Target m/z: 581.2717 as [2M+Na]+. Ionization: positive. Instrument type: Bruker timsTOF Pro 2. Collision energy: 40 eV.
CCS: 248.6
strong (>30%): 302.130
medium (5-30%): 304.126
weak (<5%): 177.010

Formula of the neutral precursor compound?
C14H21N3OS
Note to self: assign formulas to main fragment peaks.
302.130 C14H21N3NaOS+; 177.010 C6H6N2NaOS+
Elucidated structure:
CC(NC(=O)N1CCC2(CCC2)CC1)c1nccs1
